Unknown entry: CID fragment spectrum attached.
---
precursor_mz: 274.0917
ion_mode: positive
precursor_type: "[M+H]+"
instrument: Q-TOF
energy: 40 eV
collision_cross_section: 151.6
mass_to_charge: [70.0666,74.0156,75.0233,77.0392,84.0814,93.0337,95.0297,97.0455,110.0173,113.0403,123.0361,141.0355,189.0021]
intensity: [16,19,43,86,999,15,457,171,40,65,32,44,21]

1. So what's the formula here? C12H16FNO3S
2. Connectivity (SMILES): COc1ccc(F)cc1S(=O)(=O)N1CCCCC1
